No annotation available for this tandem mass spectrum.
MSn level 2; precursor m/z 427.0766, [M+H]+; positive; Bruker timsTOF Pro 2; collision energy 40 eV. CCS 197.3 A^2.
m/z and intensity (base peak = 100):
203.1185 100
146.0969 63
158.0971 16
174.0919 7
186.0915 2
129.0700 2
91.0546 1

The [M+H]+ assignment implies a neutral mass of 427.0766 - 1.0073 = 426.0693 Da.
The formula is C20H19BrN4O2 (+0.4 ppm, RDBE 13).
Which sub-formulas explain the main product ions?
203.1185 C12H15N2O+, loss of C8H5BrN2O
174.0919 C11H12NO+, loss of C9H8BrN3O
158.0971 C11H12N+, loss of C9H8BrN3O2
146.0969 C10H12N+, loss of C10H8BrN3O2
Best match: NC(=O)C1(c2ccccc2)CCN(Cc2nc(-c3cccc(Br)c3)no2)C1 [C20H19BrN4O2]
Chiral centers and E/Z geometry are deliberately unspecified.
